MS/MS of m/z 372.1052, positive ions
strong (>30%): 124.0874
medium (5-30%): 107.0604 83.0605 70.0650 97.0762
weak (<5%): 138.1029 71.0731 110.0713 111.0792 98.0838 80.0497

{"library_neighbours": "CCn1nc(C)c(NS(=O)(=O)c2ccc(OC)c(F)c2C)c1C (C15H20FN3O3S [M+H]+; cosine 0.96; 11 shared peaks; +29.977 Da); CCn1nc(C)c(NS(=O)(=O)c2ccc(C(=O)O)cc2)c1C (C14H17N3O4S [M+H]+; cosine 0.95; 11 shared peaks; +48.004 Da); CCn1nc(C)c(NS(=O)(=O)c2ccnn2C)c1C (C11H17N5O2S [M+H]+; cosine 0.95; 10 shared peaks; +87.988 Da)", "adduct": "[M+H]+", "formula": "C15H21N3O4S2", "smiles": "CCn1nc(C)c(NS(=O)(=O)c2cc(S(C)(=O)=O)ccc2C)c1C", "instrument": "Bruker timsTOF Pro 2", "collision_energy": "60 eV", "ccs": "175.0"}
